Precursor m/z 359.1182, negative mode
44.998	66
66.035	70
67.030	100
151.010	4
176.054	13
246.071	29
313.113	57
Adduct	[M+HCOO]-
Formula	C16H18N4OS
Fragments	313.113 C16H17N4OS-; 246.071 C12H12N3OS-; 176.054 C10H10NS-; 67.030 C3H3N2-; 66.035 C4H4N-
Smiles	C(=O)(CC(c1ccsc1)n1cccc1)NCCn1cccn1
Instrument	Orbitrap ID-X, MSn scans merged into one pseudo-MS2
Collision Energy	merged NCE 15/20/40/60
